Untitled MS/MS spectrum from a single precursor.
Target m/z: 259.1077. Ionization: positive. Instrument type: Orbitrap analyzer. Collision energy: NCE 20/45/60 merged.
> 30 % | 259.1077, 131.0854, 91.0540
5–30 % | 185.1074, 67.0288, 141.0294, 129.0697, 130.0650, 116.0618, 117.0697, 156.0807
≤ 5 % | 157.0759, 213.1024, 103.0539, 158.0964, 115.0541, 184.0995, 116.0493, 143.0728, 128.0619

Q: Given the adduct [M+H]+, what is the neutral mass? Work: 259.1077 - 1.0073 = 258.1004 Da.
Candidates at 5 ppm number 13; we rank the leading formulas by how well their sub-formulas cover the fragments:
C14H14N2O3 -0.1 ppm, 100%
C8H15N6O2P +3.9 ppm, 89%
C12H16F2N2S +0.8 ppm, 83%
Since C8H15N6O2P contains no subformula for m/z 141.0294, and C14H14N2O3 yields C5H5N2O3+, the latter is preferred.
Chosen: C14H14N2O3. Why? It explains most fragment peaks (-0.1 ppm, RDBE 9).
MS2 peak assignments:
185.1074 C12H13N2+, loss of C2H2O3
141.0294 C5H5N2O3+, loss of C9H10
131.0854 C10H11+, loss of C4H4N2O3
130.0650 C9H8N+, loss of C5H7NO3
129.0697 C10H9+, loss of C4H6N2O3
91.0540 C7H7+, loss of C7H8N2O3; benzyl/tropylium
67.0288 C3H3N2+, loss of C11H12O3
Fragment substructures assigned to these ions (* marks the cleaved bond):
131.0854 *CCC(C*)c1ccccc1
129.0697 *CCC(C*)c1ccccc1
91.0540 *C(*)c1ccccc1
Formula C14H14N2O3 - structure O=C(O)c1coc(N2CCC(c3ccccc3)C2)n1.
